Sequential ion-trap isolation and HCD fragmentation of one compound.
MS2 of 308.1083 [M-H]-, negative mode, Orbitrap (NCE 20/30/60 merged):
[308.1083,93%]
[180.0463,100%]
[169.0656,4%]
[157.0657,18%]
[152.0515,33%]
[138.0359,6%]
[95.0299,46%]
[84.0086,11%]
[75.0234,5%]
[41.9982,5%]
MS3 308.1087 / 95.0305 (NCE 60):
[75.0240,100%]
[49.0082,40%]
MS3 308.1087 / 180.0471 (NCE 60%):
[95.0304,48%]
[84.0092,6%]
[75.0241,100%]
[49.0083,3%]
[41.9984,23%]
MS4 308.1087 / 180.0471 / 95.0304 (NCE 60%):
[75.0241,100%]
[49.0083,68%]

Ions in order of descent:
C19H15FNO2-, minus C13H11NO2 gives C6H4F-
C19H15FNO2-, minus C10H8 gives C9H7FNO2-, minus C3H3NO2 gives C6H4F-
1. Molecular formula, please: C19H16FNO2
2. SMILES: O=C(NCC(O)c1cccc2ccccc12)c1cccc(F)c1
